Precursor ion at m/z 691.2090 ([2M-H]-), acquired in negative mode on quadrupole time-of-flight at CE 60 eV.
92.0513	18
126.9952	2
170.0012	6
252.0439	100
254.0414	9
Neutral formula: C18H19ClN2O3. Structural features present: amide, phenol, alcohol, benzene ring, pyridine, piperidine, aryl chloride. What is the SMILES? C(c1ccncc1)C1(O)CCN(C(=O)c2cc(O)ccc2Cl)CC1.
